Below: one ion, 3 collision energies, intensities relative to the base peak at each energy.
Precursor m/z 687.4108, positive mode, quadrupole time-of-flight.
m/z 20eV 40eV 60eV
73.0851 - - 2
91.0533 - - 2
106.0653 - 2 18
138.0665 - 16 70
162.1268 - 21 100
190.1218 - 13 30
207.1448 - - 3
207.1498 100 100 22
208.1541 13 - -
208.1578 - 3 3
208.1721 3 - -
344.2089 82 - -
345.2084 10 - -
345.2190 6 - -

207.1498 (C12H19N2O+) rules the low-energy spectrum, and 162.1268 (C11H16N+) rules the high-energy one.
adduct	[2M+H]+
fragments	344.2089 C18H26N5O2+, 207.1498 C12H19N2O+, 190.1218 C12H16NO+, 162.1268 C11H16N+, 138.0665 C6H8N3O+, 106.0653 C7H8N+
formula	C18H25N5O2
smiles	CCN(CC)C(=O)C(NC(=O)Nc1cc(C)nn1C)c1ccccc1
